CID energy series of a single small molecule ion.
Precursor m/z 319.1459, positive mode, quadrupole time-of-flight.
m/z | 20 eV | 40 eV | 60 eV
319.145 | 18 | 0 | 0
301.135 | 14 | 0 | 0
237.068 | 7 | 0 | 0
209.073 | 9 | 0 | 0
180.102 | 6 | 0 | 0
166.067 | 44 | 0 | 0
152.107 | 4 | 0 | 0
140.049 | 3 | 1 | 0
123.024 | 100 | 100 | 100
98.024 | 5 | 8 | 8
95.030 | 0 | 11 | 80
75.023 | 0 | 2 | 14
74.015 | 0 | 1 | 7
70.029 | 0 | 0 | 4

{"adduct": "[M+H-NH3]+", "fragments": "301.135 C17H18FN2O2+; 166.067 C9H9FNO+; 123.024 C7H4FO+; 95.030 C6H4F+; 75.023 C6H3+", "formula": "C17H22FN3O3", "smiles": "NC(=O)CC(NC(=O)c1ccccc1F)C(=O)NC1CCCCC1", "name": "N-cyclohexyl-2-[(2-fluorophenyl)formamido]butanediamide"}
